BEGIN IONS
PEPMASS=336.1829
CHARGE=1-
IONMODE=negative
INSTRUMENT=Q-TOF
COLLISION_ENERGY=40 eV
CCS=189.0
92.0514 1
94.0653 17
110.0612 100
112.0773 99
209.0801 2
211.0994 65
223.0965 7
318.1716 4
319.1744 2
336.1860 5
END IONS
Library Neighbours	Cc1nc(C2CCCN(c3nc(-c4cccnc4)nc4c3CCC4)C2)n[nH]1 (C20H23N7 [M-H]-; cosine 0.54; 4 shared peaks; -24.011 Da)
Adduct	[M-H]-
Candidate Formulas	C11H24F5N5O (+0.2 ppm), C19H23N5O (-0.2 ppm), C11H25ClFN9 (-1.1 ppm), C18H28ClN3O (-5.7 ppm), C13H28ClN5O3 (+6.3 ppm); 21 CHNOPSFCl formulas within 10 ppm
Formula	C19H23N5O
Fragments	223.0965 C13H11N4-; 211.0994 C12H11N4-; 112.0773 C6H10NO-; 110.0612 C6H8NO-; 94.0653 C6H8N-
Groups	amide; pyridine; pyrimidine
Smiles	NC(=O)C1(CNc2nc(-c3ccccn3)nc3c2CCC3)CCCC1
